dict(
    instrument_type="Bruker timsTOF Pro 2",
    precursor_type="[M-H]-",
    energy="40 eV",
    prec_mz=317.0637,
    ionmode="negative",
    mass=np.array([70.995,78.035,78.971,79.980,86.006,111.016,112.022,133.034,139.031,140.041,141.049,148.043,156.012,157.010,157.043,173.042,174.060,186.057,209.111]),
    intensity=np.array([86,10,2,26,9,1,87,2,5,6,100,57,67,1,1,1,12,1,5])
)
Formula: C12H18N2O4S2. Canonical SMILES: Cc1sc(CCNS(=O)(=O)CCC2CC2)nc1C(=O)O.
